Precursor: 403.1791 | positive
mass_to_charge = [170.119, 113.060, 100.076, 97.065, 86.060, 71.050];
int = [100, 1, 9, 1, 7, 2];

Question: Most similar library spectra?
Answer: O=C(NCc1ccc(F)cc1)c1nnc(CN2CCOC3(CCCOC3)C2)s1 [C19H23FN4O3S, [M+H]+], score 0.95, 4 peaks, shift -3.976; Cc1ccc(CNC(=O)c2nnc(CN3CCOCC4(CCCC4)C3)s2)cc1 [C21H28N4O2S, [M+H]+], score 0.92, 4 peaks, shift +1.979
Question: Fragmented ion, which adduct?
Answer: [M+H]+
Question: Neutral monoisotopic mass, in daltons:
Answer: 402.1726
Question: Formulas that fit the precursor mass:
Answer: C12H30N6O5S2 (-0.2 ppm), C20H26N4O3S (-1.8 ppm), C20H23FN4O4 (+3.7 ppm), C16H26N4O8 (-8.1 ppm); 124 CHNOPSFCl formulas within 10 ppm
Question: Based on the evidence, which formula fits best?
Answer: C20H26N4O3S
Question: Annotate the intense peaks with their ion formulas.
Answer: 170.119 C9H16NO2+; 100.076 C5H10NO+; 86.060 C4H8NO+
Question: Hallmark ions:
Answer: 100.076 = methylene-morpholinium
Question: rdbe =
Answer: 10
Question: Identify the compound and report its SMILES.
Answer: Cc1ccc(CNC(=O)c2nnc(CN3CCOC4(CCCOC4)C3)s2)cc1
Question: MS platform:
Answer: Bruker timsTOF Pro 2
Question: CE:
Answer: 40 eV
Question: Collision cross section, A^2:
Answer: 208.5
